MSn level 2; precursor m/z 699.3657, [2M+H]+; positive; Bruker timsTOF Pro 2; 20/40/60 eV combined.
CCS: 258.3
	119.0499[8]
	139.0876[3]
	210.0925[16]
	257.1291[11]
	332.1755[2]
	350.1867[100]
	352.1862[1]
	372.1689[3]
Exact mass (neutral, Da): 349.1790
Give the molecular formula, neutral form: C21H23N3O2
What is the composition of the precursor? C42H47N6O4+
Main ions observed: 350.1867 C21H24N3O2+, 257.1291 C15H17N2O2+, 210.0925 C14H12NO+, 119.0499 C8H7O+
Groups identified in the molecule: amide; lactam; tertiary amine; benzene ring; piperidine
Can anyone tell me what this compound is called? rac-3-{[(3aR,7aS)-1-oxo-octahydro-1H-pyrrolo[3,4-c]pyridin-5-yl]methyl}-N-phenylbenzamide
Proposed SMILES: O=C(Nc1ccccc1)c1cccc(CN2CCC3C(=O)NCC3C2)c1
